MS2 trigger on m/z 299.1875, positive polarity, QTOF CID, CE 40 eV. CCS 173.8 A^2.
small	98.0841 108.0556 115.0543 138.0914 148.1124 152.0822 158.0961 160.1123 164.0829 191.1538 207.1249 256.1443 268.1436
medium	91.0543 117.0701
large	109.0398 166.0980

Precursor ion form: [M+H]+
Suggest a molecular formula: C17H22N4O
Proposed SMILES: Cc1cc(C(=O)N2CCN(C)C(Cc3ccccc3)C2)n[nH]1
